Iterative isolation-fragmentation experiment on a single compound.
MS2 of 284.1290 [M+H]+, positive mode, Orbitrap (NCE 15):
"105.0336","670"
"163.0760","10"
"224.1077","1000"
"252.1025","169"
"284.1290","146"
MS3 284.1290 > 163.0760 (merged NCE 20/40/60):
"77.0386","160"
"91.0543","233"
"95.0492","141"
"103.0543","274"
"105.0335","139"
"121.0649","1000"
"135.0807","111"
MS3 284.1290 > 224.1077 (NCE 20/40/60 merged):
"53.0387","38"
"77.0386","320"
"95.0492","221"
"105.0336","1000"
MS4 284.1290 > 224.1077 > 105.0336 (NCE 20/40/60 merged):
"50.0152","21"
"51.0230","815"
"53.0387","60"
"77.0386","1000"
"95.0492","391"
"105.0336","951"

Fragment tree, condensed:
C17H18NO3+ -(C7H7NO)-> C10H11O2+
C17H18NO3+ -(C2H4O2)-> C15H14NO+ -(C8H9N)-> C7H5O+
1. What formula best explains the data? C17H17NO3
2. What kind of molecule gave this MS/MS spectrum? Carboxylic acids and derivatives / Amino acids, peptides, and analogues
3. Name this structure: N-Benzoyl-L-Phenylalanine Methyl Ester
4. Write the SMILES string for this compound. COC(=O)C(Cc1ccccc1)NC(=O)c1ccccc1
